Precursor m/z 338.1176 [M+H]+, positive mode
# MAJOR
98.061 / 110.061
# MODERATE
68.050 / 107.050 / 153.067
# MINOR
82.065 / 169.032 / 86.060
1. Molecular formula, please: C15H19N3O4S
2. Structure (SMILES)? Cc1noc(C)c1CNC(=O)NCc1ccc(S(C)(=O)=O)cc1
3. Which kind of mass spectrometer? Bruker timsTOF Pro 2
4. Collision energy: 40 eV
5. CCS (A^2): 163.8
